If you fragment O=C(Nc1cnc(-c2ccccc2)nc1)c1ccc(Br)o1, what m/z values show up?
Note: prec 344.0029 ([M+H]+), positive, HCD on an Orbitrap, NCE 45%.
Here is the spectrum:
104.049 [40], 105.045 [57], 106.052 [56], 133.040 [92], 134.047 [48], 145.076 [65], 161.035 [55], 172.087 [30], 172.923 [139], 173.071 [374], 181.076 [483], 198.066 [999], 208.087 [331], 236.082 [577], 240.961 [30], 264.077 [403], 344.002 [447]
